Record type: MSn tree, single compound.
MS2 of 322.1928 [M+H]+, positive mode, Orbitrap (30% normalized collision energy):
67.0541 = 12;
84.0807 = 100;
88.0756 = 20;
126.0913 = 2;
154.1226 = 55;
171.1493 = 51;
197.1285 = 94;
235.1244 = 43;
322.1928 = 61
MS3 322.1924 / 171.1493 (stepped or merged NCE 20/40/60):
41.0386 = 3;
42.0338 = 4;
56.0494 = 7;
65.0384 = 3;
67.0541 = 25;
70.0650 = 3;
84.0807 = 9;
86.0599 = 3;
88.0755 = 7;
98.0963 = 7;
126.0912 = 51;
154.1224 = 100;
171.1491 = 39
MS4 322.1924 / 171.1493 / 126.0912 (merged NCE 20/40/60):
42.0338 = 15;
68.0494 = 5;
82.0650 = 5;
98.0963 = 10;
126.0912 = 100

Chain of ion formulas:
C17H25FN3O2+, minus C8H6FNO gives C9H19N2O+, minus C2H7N gives C7H12NO+
Formula: C17H24FN3O2
Smiles: O=C(NCc1ccc(F)cc1)NCC1(N2CCOCC2)CCC1
